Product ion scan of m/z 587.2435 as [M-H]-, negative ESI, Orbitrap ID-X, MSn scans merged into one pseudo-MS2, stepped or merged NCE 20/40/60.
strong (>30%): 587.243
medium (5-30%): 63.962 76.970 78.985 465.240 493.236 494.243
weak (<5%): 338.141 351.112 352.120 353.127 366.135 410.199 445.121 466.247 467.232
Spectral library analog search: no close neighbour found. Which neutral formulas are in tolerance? C32H29FN10O (-0.4 ppm), C25H43F2O11P (-0.6 ppm), C23H44Cl2FN6O4P (-2.5 ppm), C20H41FN8O7S2 (-2.7 ppm), C28H37FN6O5S (-3.8 ppm); 282 CHNOPSFCl formulas within 5 ppm. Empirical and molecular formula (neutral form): C28H37FN6O5S. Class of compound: Organoheterocyclic compounds > Diazines > Pyrimidines and pyrimidine derivatives. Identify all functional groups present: alcohol, methoxy, tertiary amine, sulfonamide, benzene ring, pyridine, piperidine. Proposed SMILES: C1COCCN1c1nc(-c2cnc(OC)c(NS(C)(=O)=O)c2)c2cc(F)cc(CN3CCC(C(C)(C)O)CC3)c2n1. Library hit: linperlisib.
